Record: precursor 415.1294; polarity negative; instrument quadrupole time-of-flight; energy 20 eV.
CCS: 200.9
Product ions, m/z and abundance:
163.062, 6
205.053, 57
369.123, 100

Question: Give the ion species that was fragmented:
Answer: [M+HCOO]-
Question: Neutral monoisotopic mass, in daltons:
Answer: 370.1309
Question: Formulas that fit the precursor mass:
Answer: C18H19ClN6O (+0.8 ppm), C15H28ClFN2OS2 (-1.0 ppm), C14H24ClFN2O6 (+1.4 ppm), C12H23ClF4N2O4 (+8.0 ppm), C21H15FN6 (-8.2 ppm); 110 CHNOPSFCl formulas within 10 ppm
Question: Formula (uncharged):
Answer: C18H19ClN6O
Question: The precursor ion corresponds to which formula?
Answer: C19H20ClN6O3-
Question: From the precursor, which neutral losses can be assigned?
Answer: CH2O2 (formic acid from the adduct) to 369.123
Question: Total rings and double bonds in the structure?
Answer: 12
Question: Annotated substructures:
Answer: urea; benzene ring; indole; aryl chloride
Question: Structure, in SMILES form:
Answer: C=CCn1cc(CNC(=O)N2CCn3c(cc4c(Cl)cccc43)C2)nn1
